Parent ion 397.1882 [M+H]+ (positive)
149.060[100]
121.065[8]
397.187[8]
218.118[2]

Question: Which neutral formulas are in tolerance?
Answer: C11H28ClF3N8S (+2.8 ppm), C21H24N4O4 (+2.9 ppm), C19H24N8S (-8.9 ppm); 97 CHNOPSFCl formulas within 10 ppm
Question: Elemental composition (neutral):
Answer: C21H24N4O4
Question: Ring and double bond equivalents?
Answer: 12
Question: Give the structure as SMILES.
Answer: CCCc1nc(-c2noc(C3CCCN3C(=O)c3ccccc3OCC)n2)co1
Question: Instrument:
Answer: Bruker timsTOF Pro 2
Question: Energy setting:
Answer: 20 eV
Question: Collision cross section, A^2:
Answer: 196.3
